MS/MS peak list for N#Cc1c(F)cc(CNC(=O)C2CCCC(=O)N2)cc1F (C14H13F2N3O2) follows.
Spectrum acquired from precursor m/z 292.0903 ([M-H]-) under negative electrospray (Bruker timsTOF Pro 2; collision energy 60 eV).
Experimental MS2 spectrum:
118.010 ... 100 C7HFN-
138.016 ... 30 C7H2F2N-
98.004 ... 23 C7N-
152.033 ... 5 C8H4F2N-
96.045 ... 2 C5H6NO-
146.029 ... 2
Collision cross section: 166.3
